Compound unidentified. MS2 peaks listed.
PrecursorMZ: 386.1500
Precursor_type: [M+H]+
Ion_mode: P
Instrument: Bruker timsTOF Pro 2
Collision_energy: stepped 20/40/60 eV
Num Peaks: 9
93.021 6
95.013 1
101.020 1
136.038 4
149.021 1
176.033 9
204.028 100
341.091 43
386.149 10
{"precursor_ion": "C18H20F4N3O2+", "fragments": "341.091 C16H13F4N2O2+; 204.028 C8H5F3NO2+; 93.021 C5H3NO+", "formula": "C18H19F4N3O2", "groups": "amide; tertiary amine; benzene ring; pyridine; trifluoromethyl; aryl fluoride", "smiles": "CN(C)C(CNC(=O)c1ccc(OCC(F)(F)F)nc1)c1cccc(F)c1"}
